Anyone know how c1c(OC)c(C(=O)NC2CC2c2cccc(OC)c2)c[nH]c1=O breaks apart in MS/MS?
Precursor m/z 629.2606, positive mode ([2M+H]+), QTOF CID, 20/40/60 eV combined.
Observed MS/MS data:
+++ [>30%]	147.0808 / 152.0350 / 315.1344
++ [5-30%]	164.1067 / 169.0600
Ion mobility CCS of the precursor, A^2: 241.2
